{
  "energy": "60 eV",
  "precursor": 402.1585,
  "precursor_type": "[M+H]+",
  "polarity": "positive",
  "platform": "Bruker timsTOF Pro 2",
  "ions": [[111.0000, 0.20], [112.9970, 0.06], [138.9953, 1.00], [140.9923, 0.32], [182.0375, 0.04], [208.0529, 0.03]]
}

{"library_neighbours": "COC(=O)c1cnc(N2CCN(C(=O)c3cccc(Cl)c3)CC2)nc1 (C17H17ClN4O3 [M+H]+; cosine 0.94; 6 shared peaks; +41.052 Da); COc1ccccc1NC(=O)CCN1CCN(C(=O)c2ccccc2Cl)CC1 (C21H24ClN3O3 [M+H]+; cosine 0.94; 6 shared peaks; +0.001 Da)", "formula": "C21H24ClN3O3", "fragments": "182.0375 C9H9ClNO+; 138.9953 C7H4ClO+; 111.0000 C6H4Cl+", "rdbe": "11", "smiles": "COc1ccccc1NC(=O)CCN1CCN(C(=O)c2ccc(Cl)cc2)CC1"}
